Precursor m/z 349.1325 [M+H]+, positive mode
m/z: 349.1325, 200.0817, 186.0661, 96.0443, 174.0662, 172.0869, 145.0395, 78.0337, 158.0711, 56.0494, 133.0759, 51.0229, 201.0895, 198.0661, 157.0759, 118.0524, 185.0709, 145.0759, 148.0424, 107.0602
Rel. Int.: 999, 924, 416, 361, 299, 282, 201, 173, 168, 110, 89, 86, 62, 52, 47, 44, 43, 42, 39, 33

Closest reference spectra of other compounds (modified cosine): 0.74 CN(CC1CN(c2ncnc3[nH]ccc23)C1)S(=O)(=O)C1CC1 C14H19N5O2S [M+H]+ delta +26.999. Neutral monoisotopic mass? 348.1256. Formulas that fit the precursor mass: C14H22F2N4S2 (-0.5 ppm), C16H20N4O3S (-1.1 ppm), C9H26ClN6O2PS (-3.4 ppm); 41 CHNOPSFCl formulas within 5 ppm. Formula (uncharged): C16H20N4O3S. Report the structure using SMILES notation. CN(CC1CN(c2cc(=O)n3ccccc3n2)C1)S(=O)(=O)C1CC1. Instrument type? Orbitrap ID-X, MSn scans merged into one pseudo-MS2. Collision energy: stepped or merged NCE 20/40/45/60.
